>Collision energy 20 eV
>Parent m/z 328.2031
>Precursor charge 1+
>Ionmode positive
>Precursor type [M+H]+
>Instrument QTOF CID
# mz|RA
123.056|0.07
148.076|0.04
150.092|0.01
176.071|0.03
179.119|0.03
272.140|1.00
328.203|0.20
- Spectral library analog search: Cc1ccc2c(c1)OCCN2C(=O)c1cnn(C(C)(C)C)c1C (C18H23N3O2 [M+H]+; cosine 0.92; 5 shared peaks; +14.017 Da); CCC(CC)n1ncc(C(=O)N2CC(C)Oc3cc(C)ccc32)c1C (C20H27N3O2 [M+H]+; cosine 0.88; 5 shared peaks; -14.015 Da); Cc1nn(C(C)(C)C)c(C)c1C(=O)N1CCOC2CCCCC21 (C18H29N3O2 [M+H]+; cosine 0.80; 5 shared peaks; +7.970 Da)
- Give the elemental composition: C19H25N3O2
- Note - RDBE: 9
- SMILES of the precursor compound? c1cc2c(cc1OC)CCN2C(=O)c1c(C)nn(C(C)(C)C)c1C
